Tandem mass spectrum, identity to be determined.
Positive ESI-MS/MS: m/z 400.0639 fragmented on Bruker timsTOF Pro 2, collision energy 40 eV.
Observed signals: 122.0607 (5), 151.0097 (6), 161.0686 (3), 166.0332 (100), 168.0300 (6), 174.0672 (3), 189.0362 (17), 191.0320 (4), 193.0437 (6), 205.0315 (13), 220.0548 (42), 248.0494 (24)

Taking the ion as [M+H]+, the neutral mass is 400.0639 - 1.0073 = 399.0566 Da.
206 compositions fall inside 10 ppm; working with C18H14ClN5O2S (+2.4 ppm; RDBE 14).
My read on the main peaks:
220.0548 C10H10N3OS+, loss of C8H5ClN2O
193.0437 C9H9N2OS+, loss of C9H6ClN3O
This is 3-(4-chlorophenyl)-5-({[4-(2-methoxyphenyl)-4H-1,2,4-triazol-3-yl]sulfanyl}methyl)-1,2,4-oxadiazole (C18H14ClN5O2S): COc1ccccc1-n1cnnc1SCc1nc(-c2ccc(Cl)cc2)no1
